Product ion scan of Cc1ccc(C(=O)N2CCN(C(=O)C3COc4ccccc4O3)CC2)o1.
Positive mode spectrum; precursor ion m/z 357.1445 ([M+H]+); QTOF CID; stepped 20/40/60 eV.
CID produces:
107.0505 2 C7H7O+
109.0290 100 C6H5O2+
135.0446 11 C8H7O2+
195.1128 6 C10H15N2O2+
247.1075 11 C13H15N2O3+
275.1030 8 C14H15N2O4+
357.1456 24 C19H21N2O5+
Ion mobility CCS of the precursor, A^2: 260.4
